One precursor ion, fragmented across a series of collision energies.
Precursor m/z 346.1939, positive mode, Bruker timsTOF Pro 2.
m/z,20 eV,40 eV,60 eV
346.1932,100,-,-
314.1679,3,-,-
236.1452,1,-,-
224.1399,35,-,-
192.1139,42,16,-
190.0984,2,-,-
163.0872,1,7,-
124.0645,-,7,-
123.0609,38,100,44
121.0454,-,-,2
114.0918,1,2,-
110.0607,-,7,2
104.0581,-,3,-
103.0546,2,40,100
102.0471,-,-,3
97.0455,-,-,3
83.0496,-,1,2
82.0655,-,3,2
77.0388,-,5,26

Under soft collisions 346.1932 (C19H25FN3O2+) leads; under hard collisions 103.0546 (C8H7+) leads.
1. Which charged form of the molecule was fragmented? [M+H]+
2. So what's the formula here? C19H24FN3O2
3. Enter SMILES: COC1(c2nc(C3CC3)no2)CCN(C(C)c2ccccc2F)CC1
4. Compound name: 4-(3-cyclopropyl-1,2,4-oxadiazol-5-yl)-1-[1-(2-fluorophenyl)ethyl]-4-methoxypiperidine
